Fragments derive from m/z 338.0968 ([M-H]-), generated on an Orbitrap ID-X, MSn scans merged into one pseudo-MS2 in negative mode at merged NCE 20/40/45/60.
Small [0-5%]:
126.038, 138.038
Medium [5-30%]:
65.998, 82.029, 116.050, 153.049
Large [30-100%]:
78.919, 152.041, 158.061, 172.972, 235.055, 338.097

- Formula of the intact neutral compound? C18H17N3O2S
- Inferred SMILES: Cc1onc(-c2ccccc2)c1C(=O)Nc1nc2c(s1)CCCC2
